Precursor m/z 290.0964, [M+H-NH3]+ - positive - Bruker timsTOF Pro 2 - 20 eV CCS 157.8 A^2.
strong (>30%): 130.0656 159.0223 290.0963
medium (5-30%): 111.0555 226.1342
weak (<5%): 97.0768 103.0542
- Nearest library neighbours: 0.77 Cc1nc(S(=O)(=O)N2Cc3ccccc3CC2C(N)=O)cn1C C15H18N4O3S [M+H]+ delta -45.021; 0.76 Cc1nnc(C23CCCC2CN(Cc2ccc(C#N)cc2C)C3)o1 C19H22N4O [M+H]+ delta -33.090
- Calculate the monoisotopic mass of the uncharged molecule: 306.1150
- Candidate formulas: C14H18N4O2S (+2.0 ppm), C12H20FN2O4P (+3.9 ppm), C11H16F2N4O4 (+5.6 ppm), C10H20F2O8 (+10.0 ppm); 43 CHNOPSFCl formulas within 10 ppm
- From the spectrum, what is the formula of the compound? C14H18N4O2S
- Identify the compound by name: N-[(1R,2R)-1-amino-2,3-dihydro-1H-inden-2-yl]-1,4-dimethyl-1H-pyrazole-5-sulfonamide
- Candidate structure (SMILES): Cc1cnn(C)c1S(=O)(=O)NC1Cc2ccccc2C1N
